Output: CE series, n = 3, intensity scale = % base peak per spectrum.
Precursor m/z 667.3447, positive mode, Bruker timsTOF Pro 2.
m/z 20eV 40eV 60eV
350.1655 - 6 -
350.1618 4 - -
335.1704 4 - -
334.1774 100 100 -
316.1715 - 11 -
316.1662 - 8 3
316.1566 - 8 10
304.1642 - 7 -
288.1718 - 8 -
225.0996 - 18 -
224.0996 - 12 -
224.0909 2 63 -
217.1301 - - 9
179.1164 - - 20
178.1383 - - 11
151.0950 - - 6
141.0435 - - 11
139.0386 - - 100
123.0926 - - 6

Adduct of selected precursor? [2M+H]+
Formula: C17H23N3O4
SMILES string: N(C(=O)c1oc(CO)cc1C)C1CCOC1c1c(C)nn(C)c1C
Identity: 5-(hydroxymethyl)-3-methyl-N-[(2R,3S)-2-(1,3,5-trimethyl-1H-pyrazol-4-yl)oxolan-3-yl]furan-2-carboxamide
